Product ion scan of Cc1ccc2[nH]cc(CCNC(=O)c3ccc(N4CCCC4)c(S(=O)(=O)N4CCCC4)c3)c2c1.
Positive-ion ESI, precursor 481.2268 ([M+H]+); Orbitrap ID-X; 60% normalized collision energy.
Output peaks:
174.091 100% = C11H12NO+
172.076 76% = C11H10NO+
145.088 56% = C10H11N+
201.102 35%
346.191 31% = C22H24N3O+
146.096 23% = C10H12N+
238.053 22% = C11H12NO3S+
158.096 20% = C11H12N+
144.081 17% = C10H10N+
190.086 15%
307.111 13% = C15H19N2O3S+
157.088 13% = C11H11N+
177.078 12%
189.102 12% = C11H13N2O+
143.073 7% = C10H9N+
218.027 6% = C11H8NO2S+
